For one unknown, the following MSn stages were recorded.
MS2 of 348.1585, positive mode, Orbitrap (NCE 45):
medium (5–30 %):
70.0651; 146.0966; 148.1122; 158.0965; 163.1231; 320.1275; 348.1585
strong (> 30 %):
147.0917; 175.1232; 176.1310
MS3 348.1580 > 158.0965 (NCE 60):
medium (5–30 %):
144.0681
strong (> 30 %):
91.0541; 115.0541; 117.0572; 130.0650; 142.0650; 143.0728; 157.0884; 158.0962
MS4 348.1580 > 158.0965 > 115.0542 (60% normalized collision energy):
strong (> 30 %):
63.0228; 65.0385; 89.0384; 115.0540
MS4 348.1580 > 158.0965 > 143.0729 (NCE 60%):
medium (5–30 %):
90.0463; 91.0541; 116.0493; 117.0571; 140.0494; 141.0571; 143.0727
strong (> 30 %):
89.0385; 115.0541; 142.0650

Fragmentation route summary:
C17H23ClN5O+ -(C6H11ClN4O)-> C11H12N+ -(C2H5N)-> C9H7+
C17H23ClN5O+ -(C6H11ClN4O)-> C11H12N+ -(CH3)-> C10H9N+
{"adduct": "[M+H]+", "formula": "C17H22ClN5O", "smiles": "CCOc1nc(NCc2cc(C)nc(N3CCCC3)c2)ncc1Cl"}
